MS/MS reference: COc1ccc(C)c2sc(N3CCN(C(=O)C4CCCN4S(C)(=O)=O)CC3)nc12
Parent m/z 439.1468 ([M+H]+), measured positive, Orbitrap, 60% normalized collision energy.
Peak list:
over 30%: 70.0648 [C4H8N+]	148.0423 [C5H10NO2S+]
5 to 30%: 195.0585 [C9H11N2OS+]
up to 5%: 194.0505 [C9H10N2OS+]	207.0586 [C10H11N2OS+]	221.0743 [C11H13N2OS+]	264.1164 [C13H18N3OS+]
